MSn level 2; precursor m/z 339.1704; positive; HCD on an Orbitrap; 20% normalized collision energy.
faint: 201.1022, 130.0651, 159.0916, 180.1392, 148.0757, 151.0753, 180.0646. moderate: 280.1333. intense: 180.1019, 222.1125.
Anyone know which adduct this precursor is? [M+H]+. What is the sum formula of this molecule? C20H22N2O3. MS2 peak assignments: 280.1333 C18H18NO2+, 222.1125 C12H16NO3+, 201.1022 C12H13N2O+, 180.1019 C10H14NO2+. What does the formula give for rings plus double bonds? 11. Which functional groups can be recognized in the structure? amide, methoxy, benzene ring, indole. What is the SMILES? COc1cccc(C(CNC(C)=O)c2c[nH]c3ccccc23)c1OC.
